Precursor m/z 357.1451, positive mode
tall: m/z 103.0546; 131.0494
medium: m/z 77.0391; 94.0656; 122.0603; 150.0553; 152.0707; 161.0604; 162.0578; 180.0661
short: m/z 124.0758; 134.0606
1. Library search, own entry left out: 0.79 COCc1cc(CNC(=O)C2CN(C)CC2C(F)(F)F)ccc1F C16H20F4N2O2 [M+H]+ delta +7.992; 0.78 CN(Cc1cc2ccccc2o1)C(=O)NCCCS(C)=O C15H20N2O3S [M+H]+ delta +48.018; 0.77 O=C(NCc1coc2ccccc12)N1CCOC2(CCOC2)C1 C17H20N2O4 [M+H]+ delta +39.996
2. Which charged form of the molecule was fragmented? [M+H]+
3. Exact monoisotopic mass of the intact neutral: 356.1372
4. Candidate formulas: C19H20N2O5 (+1.7 ppm), C18H23F2O3P (+7.1 ppm), C16H24N2O5S (-7.8 ppm), C15H21F5N2S (+9.2 ppm); 82 CHNOPSFCl formulas within 10 ppm
5. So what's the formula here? C19H20N2O5
6. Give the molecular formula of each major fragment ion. 180.0661 C9H10NO3+, 161.0604 C10H9O2+, 150.0553 C8H8NO2+, 131.0494 C9H7O+, 103.0546 C8H7+
7. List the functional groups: amide, benzene ring
8. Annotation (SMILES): O=C(NC1(c2ccc3c(c2)OCO3)CC1)c1coc(C2CCOCC2)n1
9. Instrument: Bruker timsTOF Pro 2
10. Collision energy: 40 eV
11. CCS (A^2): 190.2
